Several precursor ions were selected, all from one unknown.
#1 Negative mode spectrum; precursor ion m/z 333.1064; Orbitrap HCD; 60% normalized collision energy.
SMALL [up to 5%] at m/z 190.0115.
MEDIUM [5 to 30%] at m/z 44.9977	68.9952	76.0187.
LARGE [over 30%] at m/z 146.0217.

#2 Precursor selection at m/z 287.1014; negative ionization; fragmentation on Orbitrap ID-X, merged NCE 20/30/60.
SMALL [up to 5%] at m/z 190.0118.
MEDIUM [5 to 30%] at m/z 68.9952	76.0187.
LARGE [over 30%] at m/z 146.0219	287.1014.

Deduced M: 288.1082 from 333.1064 as [M+HCOO]-, 288.1087 from 287.1014 as [M-H]-.
FORMULA	C13H15F3N2O2
FRAGMENTS	from the [M+HCOO]- precursor, 146.0217 C6H3F3N-; 76.0187 C5H2N-; 68.9952 CF3-
SMILES	C(F)(F)(F)c1ccc(C(=O)NCC2CCCOC2)cn1
